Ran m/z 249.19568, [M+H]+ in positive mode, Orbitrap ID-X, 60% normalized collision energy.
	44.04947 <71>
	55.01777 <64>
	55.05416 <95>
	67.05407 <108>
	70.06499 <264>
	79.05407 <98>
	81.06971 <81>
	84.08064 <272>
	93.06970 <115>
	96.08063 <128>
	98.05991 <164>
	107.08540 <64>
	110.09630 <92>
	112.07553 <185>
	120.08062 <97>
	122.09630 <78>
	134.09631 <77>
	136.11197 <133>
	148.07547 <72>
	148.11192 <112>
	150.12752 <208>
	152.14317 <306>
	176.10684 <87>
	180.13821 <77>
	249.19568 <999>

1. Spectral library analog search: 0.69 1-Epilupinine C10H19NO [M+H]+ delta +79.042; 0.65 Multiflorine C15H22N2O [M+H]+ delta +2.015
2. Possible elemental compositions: C15H24N2O (-1.9 ppm), C8H21FN8 (+4.4 ppm)
3. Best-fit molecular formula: C15H24N2O
4. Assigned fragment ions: 152.14317 C10H18N+; 150.12752 C10H16N+; 112.07553 C6H10NO+; 84.08064 C5H10N+; 70.06499 C4H8N+
5. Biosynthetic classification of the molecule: Alkaloids > Lysine alkaloids
6. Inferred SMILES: O=C1CCCC2C3CCCN4CCCC(CN12)C34
